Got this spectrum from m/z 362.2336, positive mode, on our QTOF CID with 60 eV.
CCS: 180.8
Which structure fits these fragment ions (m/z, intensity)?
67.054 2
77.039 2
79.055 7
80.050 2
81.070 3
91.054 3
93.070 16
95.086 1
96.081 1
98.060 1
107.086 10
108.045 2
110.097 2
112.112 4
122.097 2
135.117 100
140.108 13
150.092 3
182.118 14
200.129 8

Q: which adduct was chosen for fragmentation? [M+H]+. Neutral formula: C21H31NO4. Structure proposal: COC(=O)C1CC2C(CCC(C)N2C(=O)C2C3CC4CC(C3)CC2C4)O1.
